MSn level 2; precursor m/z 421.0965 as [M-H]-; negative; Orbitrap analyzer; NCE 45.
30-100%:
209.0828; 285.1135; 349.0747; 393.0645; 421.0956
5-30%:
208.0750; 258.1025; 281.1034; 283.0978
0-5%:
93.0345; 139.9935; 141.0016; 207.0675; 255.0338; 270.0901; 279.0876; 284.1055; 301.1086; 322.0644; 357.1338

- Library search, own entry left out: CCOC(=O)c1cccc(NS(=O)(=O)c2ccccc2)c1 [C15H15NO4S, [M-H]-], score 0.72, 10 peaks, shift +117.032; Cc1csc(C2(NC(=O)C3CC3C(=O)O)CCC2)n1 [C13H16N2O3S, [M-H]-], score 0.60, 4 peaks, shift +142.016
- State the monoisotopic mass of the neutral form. 422.1049
- Possible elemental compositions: C17H22F3N2O3PS (-0.7 ppm), C21H18N4O4S (-2.6 ppm), C26H18ClF3 (-2.7 ppm), C11H23ClN4O11 (-3.3 ppm), C12H17F6N6O2P (-4.0 ppm); 123 CHNOPSFCl formulas within 5 ppm
- Identify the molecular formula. C21H18N4O4S
- Fragment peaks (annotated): 393.0645 C19H13N4O4S-, 281.1034 C15H13N4O2-, 209.0828 C12H9N4-
- Structure, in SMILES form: CCOC(=O)c1cnc2ccc(-c3cncc(NS(=O)(=O)c4ccccc4)c3)cn12
